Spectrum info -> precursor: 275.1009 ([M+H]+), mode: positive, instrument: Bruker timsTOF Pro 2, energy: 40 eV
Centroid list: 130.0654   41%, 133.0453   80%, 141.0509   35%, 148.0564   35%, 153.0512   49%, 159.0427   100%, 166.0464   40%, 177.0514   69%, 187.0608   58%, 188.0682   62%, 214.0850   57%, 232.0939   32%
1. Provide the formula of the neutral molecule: C12H13F3N2O2
2. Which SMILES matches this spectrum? NC(=O)N1CCOC(c2ccc(C(F)(F)F)cc2)C1
